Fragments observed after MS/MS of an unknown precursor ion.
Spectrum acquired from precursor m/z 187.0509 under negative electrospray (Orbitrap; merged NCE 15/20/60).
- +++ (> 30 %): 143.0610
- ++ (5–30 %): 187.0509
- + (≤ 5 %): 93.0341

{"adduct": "[M-H]-", "precursor_ion": "C10H7N2O2-", "fragments": "143.0610 C9H7N2-", "neutral_losses": "CO2 (carbon dioxide) to 143.0610", "formula": "C10H8N2O2", "rdbe": "8", "groups": "carboxylic acid; benzene ring", "smiles": "C(=O)(O)c1cc2nccnc2cc1C"}
